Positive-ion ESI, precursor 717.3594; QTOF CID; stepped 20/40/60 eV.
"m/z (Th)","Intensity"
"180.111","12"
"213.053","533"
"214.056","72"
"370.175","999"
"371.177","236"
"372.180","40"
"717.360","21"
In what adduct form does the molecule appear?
[2M+Na]+
Molecular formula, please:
C18H25N3O4
Candidate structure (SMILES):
CN(C)C(=O)N1CCN(C(=O)c2ccc3c(c2O)OC(C)(C)C3)CC1
